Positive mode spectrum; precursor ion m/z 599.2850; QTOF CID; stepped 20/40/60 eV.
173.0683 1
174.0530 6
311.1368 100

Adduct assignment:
[2M+Na]+
Calc. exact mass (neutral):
288.1474
Provide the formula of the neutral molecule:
C16H20N2O3
In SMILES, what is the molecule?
CCc1cccc(C(=O)NC2C3CCC(C3)C2C(=O)O)n1
